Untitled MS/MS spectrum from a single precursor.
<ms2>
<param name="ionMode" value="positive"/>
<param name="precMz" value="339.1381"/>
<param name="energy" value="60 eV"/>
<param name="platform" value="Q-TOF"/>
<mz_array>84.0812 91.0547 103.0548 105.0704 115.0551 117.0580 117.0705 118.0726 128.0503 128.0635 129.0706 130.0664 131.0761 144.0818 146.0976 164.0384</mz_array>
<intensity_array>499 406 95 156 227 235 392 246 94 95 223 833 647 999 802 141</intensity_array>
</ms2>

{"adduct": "[M+H]+", "formula": "C16H22N2O4S", "name": "1-[(4-methyl-1,2,3,4-tetrahydroisoquinolin-2-yl)sulfonyl]piperidine-3-carboxylic acid", "smiles": "CC1CN(S(=O)(=O)N2CCCC(C(=O)O)C2)Cc2ccccc21"}
